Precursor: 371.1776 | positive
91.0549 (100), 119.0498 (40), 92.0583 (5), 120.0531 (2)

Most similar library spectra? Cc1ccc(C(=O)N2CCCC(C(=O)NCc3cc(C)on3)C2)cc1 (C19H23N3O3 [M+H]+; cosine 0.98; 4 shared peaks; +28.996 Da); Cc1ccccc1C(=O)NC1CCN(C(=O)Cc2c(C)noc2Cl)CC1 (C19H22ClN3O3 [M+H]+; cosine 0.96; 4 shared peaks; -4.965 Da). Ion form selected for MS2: [M+H]+. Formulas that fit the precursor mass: C20H28ClFO3 (-2.1 ppm), C21H23FN2O3 (+2.8 ppm), C16H23F5N2O2 (+6.4 ppm), C19H23ClN6 (+8.2 ppm), C15H28F2N2O4S (-9.4 ppm); 72 CHNOPSFCl formulas within 10 ppm. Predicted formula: C21H23FN2O3. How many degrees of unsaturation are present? 11. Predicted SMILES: O=C(c1cccc(CN2CCOCC2)c1)N1CCOc2cccc(F)c2C1. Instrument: Bruker timsTOF Pro 2. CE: 60 eV. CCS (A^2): 183.3.
